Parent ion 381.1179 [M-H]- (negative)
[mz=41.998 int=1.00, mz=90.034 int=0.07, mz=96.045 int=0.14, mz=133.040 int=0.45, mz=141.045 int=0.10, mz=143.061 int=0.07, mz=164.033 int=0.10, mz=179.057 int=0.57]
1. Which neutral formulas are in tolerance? C17H17F3N4O3 (-0.3 ppm), C11H25ClF2N4O4S (-0.4 ppm), C15H14N10O3 (+0.4 ppm), C16H28Cl2N2O2S (+0.8 ppm), C11H23Cl2F3N6O (-2.8 ppm); 72 CHNOPSFCl formulas within 5 ppm
2. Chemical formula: C15H14N10O3
3. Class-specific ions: 41.998 = cyanate
4. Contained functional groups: amide, imide, urea, pyridine, imidazole
5. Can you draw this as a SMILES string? Cn1ccnc1C1(CNC(=O)c2ccc(-c3nn[nH]n3)cn2)NC(=O)NC1=O
6. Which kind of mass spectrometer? Orbitrap ID-X
7. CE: 60% (normalized)
